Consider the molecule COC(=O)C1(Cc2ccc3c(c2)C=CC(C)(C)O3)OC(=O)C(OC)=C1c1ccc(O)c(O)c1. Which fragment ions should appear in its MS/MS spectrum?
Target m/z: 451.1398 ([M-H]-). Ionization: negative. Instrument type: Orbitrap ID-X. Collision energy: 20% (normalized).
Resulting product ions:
  (247.024,4) C12H7O6-
  (264.027,5) C12H8O7-
  (279.049,100) C13H11O7-
  (377.101,30) C22H17O6-
  (392.124,4) C23H20O6-
  (436.114,8) C24H20O8-
  (451.137,97) C25H23O8-
